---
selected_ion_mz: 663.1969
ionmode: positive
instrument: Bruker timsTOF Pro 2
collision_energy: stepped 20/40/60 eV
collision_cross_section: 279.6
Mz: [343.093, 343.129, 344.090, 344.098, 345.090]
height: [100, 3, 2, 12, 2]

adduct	[2M+Na]+
formula	C15H17ClN4O2
fragments	343.093 C15H17ClN4NaO2+
